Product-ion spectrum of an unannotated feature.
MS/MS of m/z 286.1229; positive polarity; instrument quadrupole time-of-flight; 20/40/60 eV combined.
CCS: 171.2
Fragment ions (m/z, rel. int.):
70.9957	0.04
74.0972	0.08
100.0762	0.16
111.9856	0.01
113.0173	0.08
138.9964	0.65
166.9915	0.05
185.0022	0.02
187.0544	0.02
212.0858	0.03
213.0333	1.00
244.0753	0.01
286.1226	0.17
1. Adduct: [M+H]+
2. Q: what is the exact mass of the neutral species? 285.1147
3. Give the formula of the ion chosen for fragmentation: C12H20N3O3S+
4. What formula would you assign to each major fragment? 213.0333 C8H9N2O3S+; 138.9964 C5H3N2OS+; 100.0762 C5H10NO+
5. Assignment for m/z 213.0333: C8H9N2O3S+
6. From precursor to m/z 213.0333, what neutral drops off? C4H11N
7. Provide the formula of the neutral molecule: C12H19N3O3S
8. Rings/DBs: 5
9. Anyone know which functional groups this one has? ester; urea; thiazole
10. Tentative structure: CCOC(=O)Cc1csc(NC(=O)N(C)C(C)C)n1
